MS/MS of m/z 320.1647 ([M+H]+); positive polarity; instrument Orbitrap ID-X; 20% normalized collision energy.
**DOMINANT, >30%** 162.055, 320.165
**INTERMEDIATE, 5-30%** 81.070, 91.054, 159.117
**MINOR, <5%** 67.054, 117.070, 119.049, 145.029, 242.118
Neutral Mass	319.1572
Precursor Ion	C21H22NO2+
Fragments	162.055 C9H8NO2+; 159.117 C12H15+; 91.054 C7H7+
Formula	C21H21NO2
Rdbe	12
Groups	amide; benzene ring; furan
Smiles	c1ccccc1C1(CNC(=O)c2cc3ccccc3o2)CCCC1
